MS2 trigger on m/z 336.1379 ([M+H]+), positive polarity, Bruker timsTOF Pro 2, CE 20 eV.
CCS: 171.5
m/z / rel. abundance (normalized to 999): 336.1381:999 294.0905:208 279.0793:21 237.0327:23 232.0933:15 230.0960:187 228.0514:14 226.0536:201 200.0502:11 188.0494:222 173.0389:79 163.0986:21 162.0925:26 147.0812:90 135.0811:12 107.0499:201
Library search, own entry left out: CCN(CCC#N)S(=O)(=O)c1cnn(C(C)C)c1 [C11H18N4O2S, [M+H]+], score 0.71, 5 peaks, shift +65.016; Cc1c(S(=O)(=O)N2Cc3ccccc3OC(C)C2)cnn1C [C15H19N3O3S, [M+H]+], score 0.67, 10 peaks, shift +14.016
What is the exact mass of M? 335.1304
Possible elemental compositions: C16H18F5NO (-0.7 ppm), C16H21N3O3S (+0.8 ppm), C15H23ClFNO4 (+2.0 ppm), C19H17F4N (+2.7 ppm); 56 CHNOPSFCl formulas within 10 ppm
Best-fit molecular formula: C16H21N3O3S
Output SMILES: CC1CN(S(=O)(=O)c2cnn(C(C)C)c2)Cc2ccccc2O1
